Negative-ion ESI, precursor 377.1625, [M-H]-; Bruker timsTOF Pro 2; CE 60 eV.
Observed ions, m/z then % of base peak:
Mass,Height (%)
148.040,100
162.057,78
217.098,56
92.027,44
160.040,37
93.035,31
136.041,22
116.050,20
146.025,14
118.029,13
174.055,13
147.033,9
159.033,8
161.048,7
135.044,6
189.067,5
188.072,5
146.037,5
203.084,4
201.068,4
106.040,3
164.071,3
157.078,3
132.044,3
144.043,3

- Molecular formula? C21H22N4O3
- Output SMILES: Cc1ccccc1-c1nnc(CN2CCN(C(=O)c3cccc(O)c3)CC2)o1
- Substance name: 3-(4-{[5-(2-methylphenyl)-1,3,4-oxadiazol-2-yl]methyl}piperazine-1-carbonyl)phenol
